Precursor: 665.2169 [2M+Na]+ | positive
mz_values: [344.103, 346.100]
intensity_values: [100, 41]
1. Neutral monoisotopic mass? 321.1132
2. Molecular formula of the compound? C17H20ClNO3
3. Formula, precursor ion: C34H40Cl2N2NaO6+
4. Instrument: Bruker timsTOF Pro 2
5. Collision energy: 20/40/60 eV combined
6. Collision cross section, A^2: 254.7
